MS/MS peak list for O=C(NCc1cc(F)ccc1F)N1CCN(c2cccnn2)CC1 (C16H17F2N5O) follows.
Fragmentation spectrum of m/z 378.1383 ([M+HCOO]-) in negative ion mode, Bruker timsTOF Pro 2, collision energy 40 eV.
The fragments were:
over 30%: 94.041,163.099. 5 to 30%: 113.021,148.020,168.028. up to 5%: 120.057,134.059,177.104.
CCS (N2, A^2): 190.3
